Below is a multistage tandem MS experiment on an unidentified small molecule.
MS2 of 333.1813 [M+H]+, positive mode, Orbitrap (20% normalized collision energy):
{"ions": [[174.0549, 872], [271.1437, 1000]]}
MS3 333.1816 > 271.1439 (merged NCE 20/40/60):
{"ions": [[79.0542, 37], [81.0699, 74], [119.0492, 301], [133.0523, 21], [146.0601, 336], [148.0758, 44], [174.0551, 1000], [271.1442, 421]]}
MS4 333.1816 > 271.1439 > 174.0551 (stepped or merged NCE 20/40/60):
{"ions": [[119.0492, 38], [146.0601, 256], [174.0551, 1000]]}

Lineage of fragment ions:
C18H25N2O4+ -(C2H6O2)-> C16H19N2O2+ -(C6H11N)-> C10H8NO2+
Formula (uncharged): C18H24N2O4
Candidate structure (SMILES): COc1ccc2cc(C(=O)NCC3(OCCO)CCCC3)[nH]c2c1
